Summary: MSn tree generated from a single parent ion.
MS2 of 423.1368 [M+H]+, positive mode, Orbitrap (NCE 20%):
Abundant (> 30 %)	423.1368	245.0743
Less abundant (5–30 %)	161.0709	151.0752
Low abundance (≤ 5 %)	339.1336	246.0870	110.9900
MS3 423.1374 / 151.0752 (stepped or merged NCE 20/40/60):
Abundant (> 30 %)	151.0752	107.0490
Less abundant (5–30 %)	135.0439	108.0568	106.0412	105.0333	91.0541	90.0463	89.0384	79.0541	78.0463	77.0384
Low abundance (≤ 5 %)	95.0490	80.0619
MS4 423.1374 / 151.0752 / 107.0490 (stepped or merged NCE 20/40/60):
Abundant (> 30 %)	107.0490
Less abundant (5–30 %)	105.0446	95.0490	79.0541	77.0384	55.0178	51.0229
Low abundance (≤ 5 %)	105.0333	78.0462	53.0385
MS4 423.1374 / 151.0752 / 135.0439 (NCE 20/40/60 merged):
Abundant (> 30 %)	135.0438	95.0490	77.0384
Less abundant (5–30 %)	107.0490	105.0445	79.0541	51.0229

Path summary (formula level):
C23H23N2O4S+, minus C14H12N2O2S gives C9H11O2+, minus C2H4O gives C7H7O+
C23H23N2O4S+, minus C14H12N2O2S gives C9H11O2+, minus CH4 gives C8H7O2+
FORMULA: C23H22N2O4S
SMILES: COc1ccc(CC(=O)Nc2ccc3c(c2)N(C(=O)c2cccs2)CC3)cc1OC
